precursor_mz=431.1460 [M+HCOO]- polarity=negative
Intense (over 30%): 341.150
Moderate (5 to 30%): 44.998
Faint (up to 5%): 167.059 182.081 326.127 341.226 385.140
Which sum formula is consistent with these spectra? C20H22N2O6. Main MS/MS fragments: 341.150 C19H21N2O4-; 182.081 C9H12NO3-; 44.998 CHO2-. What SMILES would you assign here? c1ccccc1C(=O)NCC1CN(c2cc(OC)c(OC)c(OC)c2)C(=O)O1. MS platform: Orbitrap ID-X. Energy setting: NCE 15.
